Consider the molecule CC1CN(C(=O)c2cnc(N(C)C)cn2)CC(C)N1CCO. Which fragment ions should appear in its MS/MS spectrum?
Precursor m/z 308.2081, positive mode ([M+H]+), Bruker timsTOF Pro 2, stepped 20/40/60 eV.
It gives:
**tall (over 30%)** 95.0605 [C5H7N2+],150.0669 [C7H8N3O+],207.1246 [C10H15N4O+],251.1512 [C12H19N4O2+],308.2086 [C15H26N5O2+]
**medium (5 to 30%)** 80.0372 [C4H4N2+],122.0717 [C6H8N3+],141.1391 [C8H17N2+],149.0829 [C7H9N4+],193.1092 [C9H13N4O+],247.1565 [C13H19N4O+],290.1990 [C15H24N5O+]
